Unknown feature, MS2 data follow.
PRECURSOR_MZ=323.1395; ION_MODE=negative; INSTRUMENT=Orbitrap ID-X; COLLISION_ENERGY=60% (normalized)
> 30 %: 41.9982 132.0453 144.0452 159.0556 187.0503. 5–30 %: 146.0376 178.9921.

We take [M-H]-, so the intact neutral weighs 323.1395 + 1.0073 = 324.1468 Da.
My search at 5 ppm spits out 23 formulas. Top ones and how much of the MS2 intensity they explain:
C14H21ClN6O +0.7 ppm, 91%
C13H21N6O2P +1.3 ppm, 91%
C19H20N2O3 -1.9 ppm, 91%
C12H17FN8O2 +2.9 ppm, 91%
Coverage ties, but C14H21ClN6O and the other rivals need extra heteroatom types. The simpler C19H20N2O3 is right (-1.9 ppm; RDBE 11).
Working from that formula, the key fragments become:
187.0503 C10H7N2O2-, loss of C9H12O
159.0556 C9H7N2O-, loss of C10H12O2
144.0452 C9H6NO-, loss of C10H13NO2
132.0453 C8H6NO-, loss of C11H13NO2
41.9982 CNO-, loss of C18H19NO2; cyanate
Fragment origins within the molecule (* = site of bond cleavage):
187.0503 *C(=O)Nc1cccc2c1CCNC2=O
159.0556 *Nc1cccc2c1CCNC2=O
144.0452 *c1cccc2c1CCNC2=O
Record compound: 2-(3-methoxy-4-methylphenyl)-N-(1-oxo-1,2,3,4-tetrahydroisoquinolin-5-yl)acetamide [C19H20N2O3] c1ccc2c(c1NC(=O)Cc1ccc(C)c(OC)c1)CCNC2=O
